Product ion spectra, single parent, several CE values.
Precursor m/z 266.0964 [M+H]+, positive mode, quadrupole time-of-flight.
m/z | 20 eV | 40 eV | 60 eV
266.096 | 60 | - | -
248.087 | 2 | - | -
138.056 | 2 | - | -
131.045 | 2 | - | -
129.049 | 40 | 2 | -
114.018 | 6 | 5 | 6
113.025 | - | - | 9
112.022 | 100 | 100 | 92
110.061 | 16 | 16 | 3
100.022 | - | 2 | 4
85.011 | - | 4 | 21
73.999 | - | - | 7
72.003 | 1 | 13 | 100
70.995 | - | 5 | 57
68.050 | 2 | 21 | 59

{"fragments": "129.049 C5H9N2S+, 112.022 C5H6NS+, 110.061 C6H8NO+, 68.050 C4H6N+", "formula": "C12H15N3O2S", "smiles": "Cc1csc(CNC(=O)Cc2c(C)noc2C)n1"}
